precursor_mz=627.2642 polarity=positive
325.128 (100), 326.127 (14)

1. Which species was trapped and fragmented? [2M+Na]+
2. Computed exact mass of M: 302.1379
3. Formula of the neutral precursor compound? C15H18N4O3
4. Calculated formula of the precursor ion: C30H36N8NaO6+
5. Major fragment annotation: 325.128 C15H18N4NaO3+
6. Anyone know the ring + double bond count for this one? 9
7. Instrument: Bruker timsTOF Pro 2
8. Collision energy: 60 eV
9. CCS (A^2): 243.0
